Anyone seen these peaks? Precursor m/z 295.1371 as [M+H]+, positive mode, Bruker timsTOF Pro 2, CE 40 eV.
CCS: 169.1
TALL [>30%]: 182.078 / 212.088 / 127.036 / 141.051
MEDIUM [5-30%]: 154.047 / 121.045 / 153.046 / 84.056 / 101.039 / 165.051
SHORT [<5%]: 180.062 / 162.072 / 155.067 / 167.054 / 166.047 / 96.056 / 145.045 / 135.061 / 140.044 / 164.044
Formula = C14H16F2N4O
Smiles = Cn1nncc1CN1CCOC(c2ccc(F)cc2F)C1
